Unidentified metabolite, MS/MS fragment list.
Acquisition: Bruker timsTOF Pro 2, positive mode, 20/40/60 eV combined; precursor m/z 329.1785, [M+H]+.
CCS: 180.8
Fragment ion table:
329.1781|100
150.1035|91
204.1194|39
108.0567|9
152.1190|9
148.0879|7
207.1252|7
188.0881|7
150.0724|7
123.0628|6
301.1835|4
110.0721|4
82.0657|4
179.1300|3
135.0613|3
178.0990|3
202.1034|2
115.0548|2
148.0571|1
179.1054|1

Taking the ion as [M+H]+, the neutral mass is 329.1785 - 1.0073 = 328.1712 Da.
Formula: C18H21FN4O, +3.9 ppm, RDBE 10 (one of 38 candidates at 10 ppm).
What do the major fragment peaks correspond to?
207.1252 C10H15N4O+, loss of C8H7F
204.1194 C13H15FN+, loss of C5H7N3O
188.0881 C12H11FN+, loss of C6H11N3O
150.0724 C9H9FN+, loss of C9H13N3O
123.0628 C8H8F+, loss of C10H14N4O
Here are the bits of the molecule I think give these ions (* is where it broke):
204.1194 *CCCC(*)N1CCc2cc(F)ccc2C1
188.0881 *CCC(*)N1CCc2cc(F)ccc2C1
150.0724 *N1CCc2cc(F)ccc2C1
Pretty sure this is Cn1cc(N2CCCC(N3CCc4cc(F)ccc4C3)C2=O)cn1 - formula checks out as C18H21FN4O.
